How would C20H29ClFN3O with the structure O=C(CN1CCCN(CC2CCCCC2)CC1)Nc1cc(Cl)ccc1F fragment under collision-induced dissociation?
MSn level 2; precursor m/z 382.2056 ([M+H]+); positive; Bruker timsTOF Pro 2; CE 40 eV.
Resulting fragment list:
less abundant [5 to 30%]: [84.081 / 152.144 / 166.159 / 181.170]
abundant [over 30%]: [72.081 / 113.108 / 140.144 / 154.159 / 209.202 / 243.070 / 382.206]
